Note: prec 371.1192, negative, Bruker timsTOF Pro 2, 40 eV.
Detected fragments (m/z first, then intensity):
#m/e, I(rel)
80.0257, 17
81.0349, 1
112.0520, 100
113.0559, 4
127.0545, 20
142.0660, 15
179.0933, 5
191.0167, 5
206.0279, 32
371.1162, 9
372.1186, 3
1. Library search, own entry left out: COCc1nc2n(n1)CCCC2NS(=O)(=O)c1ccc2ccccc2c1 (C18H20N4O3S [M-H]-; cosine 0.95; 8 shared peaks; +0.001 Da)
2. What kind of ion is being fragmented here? [M-H]-
3. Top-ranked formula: C18H20N4O3S
4. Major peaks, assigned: 206.0279 C10H8NO2S-; 191.0167 C10H7O2S-; 179.0933 C8H11N4O-; 112.0520 C4H6N3O-; 80.0257 C3H2N3-
5. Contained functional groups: methoxy; sulfonamide; benzene ring
6. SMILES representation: COCc1nc2n(n1)CCCC2NS(=O)(=O)c1cccc2ccccc12
